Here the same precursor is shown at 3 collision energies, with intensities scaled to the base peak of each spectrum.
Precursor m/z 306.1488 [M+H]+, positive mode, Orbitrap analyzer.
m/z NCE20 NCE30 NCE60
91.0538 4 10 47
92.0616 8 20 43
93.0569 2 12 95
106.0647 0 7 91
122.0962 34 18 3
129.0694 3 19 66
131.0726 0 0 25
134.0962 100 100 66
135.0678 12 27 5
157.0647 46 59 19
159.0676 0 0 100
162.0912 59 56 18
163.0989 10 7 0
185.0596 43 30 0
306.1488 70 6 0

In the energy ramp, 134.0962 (C9H12N+) starts as the base peak and 159.0676 (C10H9NO+) ends as it.
Fragments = 185.0596 C12H9O2+, 162.0912 C10H12NO+, 159.0676 C10H9NO+, 157.0647 C11H9O+, 135.0678 C8H9NO+, 134.0962 C9H12N+, 131.0726 C9H9N+, 129.0694 C10H9+
Formula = C20H19NO2
Smiles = CCN(C(=O)COc1ccc2ccccc2c1)c1ccccc1
